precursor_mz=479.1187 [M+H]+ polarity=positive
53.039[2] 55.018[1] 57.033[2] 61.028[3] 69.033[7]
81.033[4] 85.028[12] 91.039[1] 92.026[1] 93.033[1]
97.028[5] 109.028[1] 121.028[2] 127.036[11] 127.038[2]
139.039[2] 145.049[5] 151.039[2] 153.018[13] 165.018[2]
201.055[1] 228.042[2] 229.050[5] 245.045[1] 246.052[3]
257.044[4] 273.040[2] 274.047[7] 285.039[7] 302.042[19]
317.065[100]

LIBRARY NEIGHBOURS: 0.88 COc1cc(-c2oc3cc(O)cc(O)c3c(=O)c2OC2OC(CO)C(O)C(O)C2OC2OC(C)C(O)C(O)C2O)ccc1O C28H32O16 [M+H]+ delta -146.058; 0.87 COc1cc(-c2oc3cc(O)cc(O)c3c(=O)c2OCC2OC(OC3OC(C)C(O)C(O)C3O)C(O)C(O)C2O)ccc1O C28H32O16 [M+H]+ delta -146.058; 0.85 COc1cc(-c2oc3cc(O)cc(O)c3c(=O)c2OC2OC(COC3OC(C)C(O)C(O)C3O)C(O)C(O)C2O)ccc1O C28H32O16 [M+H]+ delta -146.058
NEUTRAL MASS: 478.1111
FORMULA: C22H22O12
PRECURSOR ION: C22H23O12+
RDBE: 12
NAME: isorhamnetin-3-O-glucoside
SMILES: COc1cc(-c2oc3cc(O)cc(O)c3c(=O)c2OC2OC(CO)C(O)C(O)C2O)ccc1O
REPORTED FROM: Ginkgo biloba, Brassica rapa, Anthyllis onobrychoides, among others
INSTRUMENT: Orbitrap ID-X
COLLISION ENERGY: merged NCE 15/20/60
